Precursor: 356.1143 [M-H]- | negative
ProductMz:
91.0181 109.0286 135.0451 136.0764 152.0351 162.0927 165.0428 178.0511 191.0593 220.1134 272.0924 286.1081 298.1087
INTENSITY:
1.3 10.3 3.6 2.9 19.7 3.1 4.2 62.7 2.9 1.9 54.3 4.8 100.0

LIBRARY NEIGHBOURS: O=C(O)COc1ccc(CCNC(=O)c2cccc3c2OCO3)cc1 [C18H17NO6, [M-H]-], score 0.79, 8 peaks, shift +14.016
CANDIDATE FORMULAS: C10H21F2N7OS2 (-0.4 ppm), C19H19NO6 (+0.9 ppm), C14H26Cl2FN3S (+2.0 ppm), C12H17ClFN9O (-3.6 ppm), C11H21ClF5N3O2 (-7.5 ppm); 75 CHNOPSFCl formulas within 10 ppm
FORMULA: C19H19NO6
FRAGMENTS: 298.1087 C17H16NO4-, 272.0924 C15H14NO4-, 178.0511 C9H8NO3-
NAME: 2-(4-{2-[(2,3-dihydro-1,4-benzodioxin-5-yl)formamido]ethyl}phenoxy)acetic acid
SMILES: O=C(O)COc1ccc(CCNC(=O)c2cccc3c2OCCO3)cc1
INSTRUMENT: Bruker timsTOF Pro 2
COLLISION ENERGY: 40 eV
CCS: 190.9
